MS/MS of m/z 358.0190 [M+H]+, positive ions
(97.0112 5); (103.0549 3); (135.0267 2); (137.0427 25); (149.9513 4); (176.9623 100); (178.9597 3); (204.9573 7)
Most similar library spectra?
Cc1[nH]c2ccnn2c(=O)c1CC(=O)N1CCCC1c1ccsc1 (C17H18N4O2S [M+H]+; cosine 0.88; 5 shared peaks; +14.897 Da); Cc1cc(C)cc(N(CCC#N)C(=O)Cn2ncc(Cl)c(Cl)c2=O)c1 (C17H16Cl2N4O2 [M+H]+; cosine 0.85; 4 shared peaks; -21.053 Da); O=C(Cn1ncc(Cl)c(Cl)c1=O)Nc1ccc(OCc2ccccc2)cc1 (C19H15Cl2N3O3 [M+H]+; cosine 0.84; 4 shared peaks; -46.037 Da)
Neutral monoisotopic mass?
357.0106
Empirical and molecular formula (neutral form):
C14H13Cl2N3O2S
Formula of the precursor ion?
C14H14Cl2N3O2S+
Unsaturation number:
9
Which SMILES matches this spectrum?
O=C(Cn1ncc(Cl)c(Cl)c1=O)N1CCCC1c1cccs1
MS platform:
Bruker timsTOF Pro 2
Which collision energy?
40 eV
Collision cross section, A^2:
172.7
